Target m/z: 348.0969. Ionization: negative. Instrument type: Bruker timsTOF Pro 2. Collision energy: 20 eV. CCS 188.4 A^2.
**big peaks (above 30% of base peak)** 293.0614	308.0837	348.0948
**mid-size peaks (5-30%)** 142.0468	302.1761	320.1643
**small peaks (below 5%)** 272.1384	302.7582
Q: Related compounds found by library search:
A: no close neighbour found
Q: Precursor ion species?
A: [M-H]-
Q: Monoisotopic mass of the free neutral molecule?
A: 349.1038
Q: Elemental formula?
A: C17H14F3N3O2
Q: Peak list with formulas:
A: 308.0837 C17H11FN3O2-, 293.0614 C16H8FN3O2-
Q: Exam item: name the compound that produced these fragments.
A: N-[2,2,2-trifluoro-1-(4-methoxyphenyl)ethyl]imidazo[1,2-a]pyridine-6-carboxamide
Q: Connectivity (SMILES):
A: COc1ccc(C(NC(=O)c2ccc3nccn3c2)C(F)(F)F)cc1
